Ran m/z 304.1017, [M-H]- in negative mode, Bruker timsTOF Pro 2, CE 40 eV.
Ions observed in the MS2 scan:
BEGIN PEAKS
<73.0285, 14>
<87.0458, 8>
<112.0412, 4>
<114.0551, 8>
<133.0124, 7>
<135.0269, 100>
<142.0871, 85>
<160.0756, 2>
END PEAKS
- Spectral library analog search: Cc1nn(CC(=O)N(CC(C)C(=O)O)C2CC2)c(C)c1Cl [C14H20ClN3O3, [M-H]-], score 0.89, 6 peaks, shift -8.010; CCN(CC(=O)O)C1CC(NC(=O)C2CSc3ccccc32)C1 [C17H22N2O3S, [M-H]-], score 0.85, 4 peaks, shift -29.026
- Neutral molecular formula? C16H19NO3S
- Exercise: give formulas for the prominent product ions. 142.0871 C7H12NO2-, 135.0269 C8H7S-, 114.0551 C5H8NO2-, 87.0458 C4H7O2-, 73.0285 C3H5O2-
- How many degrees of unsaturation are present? 8
- What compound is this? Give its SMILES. CC(CN(C(=O)C1CSc2ccccc21)C1CC1)C(=O)O
